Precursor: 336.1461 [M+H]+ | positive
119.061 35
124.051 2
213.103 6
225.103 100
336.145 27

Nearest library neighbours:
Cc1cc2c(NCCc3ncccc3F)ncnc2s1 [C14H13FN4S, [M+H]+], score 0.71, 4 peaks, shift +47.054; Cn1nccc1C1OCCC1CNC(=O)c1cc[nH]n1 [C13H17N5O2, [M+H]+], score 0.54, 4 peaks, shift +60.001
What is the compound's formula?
C18H17N5O2
Identify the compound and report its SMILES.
CN(C(=O)c1ccncc1)c1ccc(CNC(=O)c2cc[nH]n2)cc1
MS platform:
Bruker timsTOF Pro 2
CE:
20 eV
Collision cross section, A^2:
171.2
